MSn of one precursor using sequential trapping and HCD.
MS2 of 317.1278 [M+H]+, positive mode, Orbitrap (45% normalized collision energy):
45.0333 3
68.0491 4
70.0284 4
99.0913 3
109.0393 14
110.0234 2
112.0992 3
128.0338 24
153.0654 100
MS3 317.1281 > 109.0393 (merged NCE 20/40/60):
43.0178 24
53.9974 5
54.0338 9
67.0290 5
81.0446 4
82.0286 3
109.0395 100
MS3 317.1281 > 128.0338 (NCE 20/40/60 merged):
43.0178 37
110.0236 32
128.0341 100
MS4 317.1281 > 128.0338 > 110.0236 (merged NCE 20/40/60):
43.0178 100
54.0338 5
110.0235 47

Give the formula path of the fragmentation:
C12H21N4O4S+ -(C7H16N2O3S)-> C5H5N2O+
MolecularFormula: C12H20N4O4S
Canonical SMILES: Cc1cc(C(=O)NCCN2CCN(S(C)(=O)=O)CC2)no1
